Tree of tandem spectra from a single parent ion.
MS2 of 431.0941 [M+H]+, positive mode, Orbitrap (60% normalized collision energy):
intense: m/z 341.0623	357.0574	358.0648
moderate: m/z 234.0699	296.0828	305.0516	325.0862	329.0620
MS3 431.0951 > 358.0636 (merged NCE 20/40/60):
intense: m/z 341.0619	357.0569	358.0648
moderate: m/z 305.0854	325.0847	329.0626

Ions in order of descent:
C20H20ClN4O3S+ -(ClH8NO)-> C20H12N3O2S+
1. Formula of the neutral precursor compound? C20H19ClN4O3S
2. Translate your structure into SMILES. c1(C2=NC(CC(=O)OC)c3nnc(C)n3-c3sc(CO)c(C)c32)ccc(Cl)cc1
